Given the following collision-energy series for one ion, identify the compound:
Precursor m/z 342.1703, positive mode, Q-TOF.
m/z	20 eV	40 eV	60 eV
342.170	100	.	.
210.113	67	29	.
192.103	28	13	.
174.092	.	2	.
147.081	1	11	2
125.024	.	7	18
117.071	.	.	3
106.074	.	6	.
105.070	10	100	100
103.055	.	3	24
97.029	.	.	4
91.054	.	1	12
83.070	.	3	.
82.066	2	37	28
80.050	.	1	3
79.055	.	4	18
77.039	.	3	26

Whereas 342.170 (C20H24NO4+) is the most intense fragment under gentle conditions, 105.070 (C8H9+) prevails under harsh ones.
Ionized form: [M+H]+. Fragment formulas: 210.113 C11H16NO3+, 192.103 C11H14NO2+, 147.081 C10H11O+, 125.024 C6H5O3+, 105.070 C8H9+, 103.055 C8H7+, 91.054 C7H7+, 82.066 C5H8N+. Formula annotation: C20H23NO4. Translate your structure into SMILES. CC(C(=O)N1CCC(Cc2occc2C(=O)O)CC1)c1ccccc1.
